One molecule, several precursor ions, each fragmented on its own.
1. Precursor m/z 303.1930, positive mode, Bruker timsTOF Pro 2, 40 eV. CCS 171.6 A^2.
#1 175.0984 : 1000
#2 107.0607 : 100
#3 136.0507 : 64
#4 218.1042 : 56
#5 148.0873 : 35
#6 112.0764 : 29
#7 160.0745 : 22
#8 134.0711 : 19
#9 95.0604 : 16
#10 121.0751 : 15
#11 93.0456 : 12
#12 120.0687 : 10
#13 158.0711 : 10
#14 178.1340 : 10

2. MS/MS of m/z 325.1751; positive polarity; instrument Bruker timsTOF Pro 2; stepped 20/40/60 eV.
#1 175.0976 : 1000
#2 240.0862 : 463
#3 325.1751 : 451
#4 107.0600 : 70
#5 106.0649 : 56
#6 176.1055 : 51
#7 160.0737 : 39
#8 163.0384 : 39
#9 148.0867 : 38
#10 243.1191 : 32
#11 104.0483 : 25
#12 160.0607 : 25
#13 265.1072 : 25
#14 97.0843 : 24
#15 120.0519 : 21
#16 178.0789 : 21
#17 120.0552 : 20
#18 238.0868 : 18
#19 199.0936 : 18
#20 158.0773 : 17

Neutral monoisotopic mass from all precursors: 302.1857 from 303.1930 as [M+H]+, 302.1859 from 325.1751 as [M+Na]+.
FORMULA	C15H22N6O
FRAGMENTS	from the [M+H]+ precursor, 218.1042 C10H12N5O+; 175.0984 C9H11N4+; 136.0507 C6H6N3O+; 107.0607 C6H7N2+
SMILES	Cn1ccnc1C(NC(=O)N1CCCCC1)c1nccn1C
